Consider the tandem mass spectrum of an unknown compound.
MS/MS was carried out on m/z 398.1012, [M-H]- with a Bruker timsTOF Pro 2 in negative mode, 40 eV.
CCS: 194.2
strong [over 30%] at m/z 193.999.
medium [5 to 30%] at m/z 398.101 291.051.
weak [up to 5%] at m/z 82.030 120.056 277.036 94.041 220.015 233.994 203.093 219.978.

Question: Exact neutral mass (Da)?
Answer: 399.1074
Question: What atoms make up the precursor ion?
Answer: C17H16ClF3N5O-
Question: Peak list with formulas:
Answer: 291.051 C12H11ClF3N2O-, 193.999 C7H4ClF3N-, 120.056 C6H6N3-, 82.030 C4H4NO-
Question: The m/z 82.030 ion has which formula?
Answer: C4H4NO-
Question: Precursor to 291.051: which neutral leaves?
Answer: C5H5N3
Question: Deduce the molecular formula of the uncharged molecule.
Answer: C17H17ClF3N5O
Question: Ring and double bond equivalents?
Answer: 10
Question: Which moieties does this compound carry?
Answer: amide; tertiary amine; benzene ring; piperazine; trifluoromethyl; aryl chloride
Question: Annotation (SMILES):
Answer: O=C(CN1CCN(c2cnccn2)CC1)Nc1ccc(Cl)c(C(F)(F)F)c1
